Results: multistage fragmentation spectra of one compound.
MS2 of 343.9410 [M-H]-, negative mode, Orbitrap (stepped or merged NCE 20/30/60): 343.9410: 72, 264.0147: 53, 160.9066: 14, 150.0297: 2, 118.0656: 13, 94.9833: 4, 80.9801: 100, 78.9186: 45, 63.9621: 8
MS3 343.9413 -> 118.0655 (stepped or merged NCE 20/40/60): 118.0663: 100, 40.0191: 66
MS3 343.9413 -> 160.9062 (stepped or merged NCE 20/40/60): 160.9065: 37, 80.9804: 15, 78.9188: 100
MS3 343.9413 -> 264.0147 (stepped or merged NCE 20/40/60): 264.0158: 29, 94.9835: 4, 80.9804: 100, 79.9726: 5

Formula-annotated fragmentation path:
C12H11BrNO2S2- -(C4H3BrO2S2)-> C8H8N-
C12H11BrNO2S2- -(C8H9NO2S)-> C4H2BrS-
C12H11BrNO2S2- -(BrH)-> C12H10NO2S2-
1. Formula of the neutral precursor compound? C12H12BrNO2S2
2. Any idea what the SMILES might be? CC(NS(=O)(=O)c1ccc(Br)s1)c1ccccc1
